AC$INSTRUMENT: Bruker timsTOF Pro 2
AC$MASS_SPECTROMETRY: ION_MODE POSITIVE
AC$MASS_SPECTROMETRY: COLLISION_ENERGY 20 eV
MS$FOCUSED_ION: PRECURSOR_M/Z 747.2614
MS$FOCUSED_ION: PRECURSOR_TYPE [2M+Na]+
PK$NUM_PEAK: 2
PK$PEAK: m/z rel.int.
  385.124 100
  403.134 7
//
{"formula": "C18H17F3N4O", "rdbe": "11"}
